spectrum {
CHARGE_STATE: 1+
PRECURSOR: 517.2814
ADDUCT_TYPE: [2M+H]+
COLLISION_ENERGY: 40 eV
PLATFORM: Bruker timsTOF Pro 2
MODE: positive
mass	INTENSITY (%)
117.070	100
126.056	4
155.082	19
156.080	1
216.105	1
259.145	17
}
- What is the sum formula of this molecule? C15H18N2O2
- Count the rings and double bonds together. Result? 8
- Elucidated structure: CN1CC(C(=O)NCC=Cc2ccccc2)CC1=O
- Name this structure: 1-methyl-5-oxo-N-(3-phenylprop-2-en-1-yl)pyrrolidine-3-carboxamide
